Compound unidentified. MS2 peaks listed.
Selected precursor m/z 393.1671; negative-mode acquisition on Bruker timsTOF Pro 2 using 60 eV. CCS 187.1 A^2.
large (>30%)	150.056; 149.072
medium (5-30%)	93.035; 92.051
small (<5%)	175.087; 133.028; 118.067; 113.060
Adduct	[M+HCOO]-
Neutral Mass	348.1685
Formula	C18H24N2O5
Smiles	CNC(=O)c1cccc(OCC(=O)NC2CC(O)C23CCOCC3)c1
